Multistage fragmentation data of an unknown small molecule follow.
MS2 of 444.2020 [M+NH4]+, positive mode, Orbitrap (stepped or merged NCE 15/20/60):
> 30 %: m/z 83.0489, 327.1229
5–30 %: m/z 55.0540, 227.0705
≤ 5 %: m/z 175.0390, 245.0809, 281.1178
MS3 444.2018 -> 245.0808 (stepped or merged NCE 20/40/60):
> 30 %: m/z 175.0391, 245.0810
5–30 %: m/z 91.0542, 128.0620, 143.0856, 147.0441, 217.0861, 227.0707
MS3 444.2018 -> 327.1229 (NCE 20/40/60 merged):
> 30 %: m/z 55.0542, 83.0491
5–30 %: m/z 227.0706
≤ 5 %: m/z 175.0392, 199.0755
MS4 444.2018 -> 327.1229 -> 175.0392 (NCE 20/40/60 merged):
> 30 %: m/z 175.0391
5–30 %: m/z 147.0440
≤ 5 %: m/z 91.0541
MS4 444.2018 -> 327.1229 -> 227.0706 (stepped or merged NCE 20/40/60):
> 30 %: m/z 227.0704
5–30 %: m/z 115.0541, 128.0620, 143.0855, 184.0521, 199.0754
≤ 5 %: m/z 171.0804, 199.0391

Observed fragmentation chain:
C24H30NO7+ -(C10H17NO3)-> C14H13O4+
C24H30NO7+ -(C5H11NO2)-> C19H19O5+ -(C9H12O2)-> C10H7O3+
C24H30NO7+ -(C5H11NO2)-> C19H19O5+ -(C5H8O2)-> C14H11O3+
FORMULA: C24H26O7
CLASS: Phenylpropanoids and polyketides > Coumarins and derivatives > Pyranocoumarins
SMILES: CC1(C)Oc2ccc3ccc(=O)oc3c2C(OC(=O)C=C(C)C)C1OC(=O)C=C(C)C
NAME: [8,8-dimethyl-9-(3-methylbut-2-enoyloxy)-2-oxo-9,10-dihydropyrano[2,3-f]chromen-10-yl] 3-methylbut-2-enoate
REPORTED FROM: Glehnia littoralis
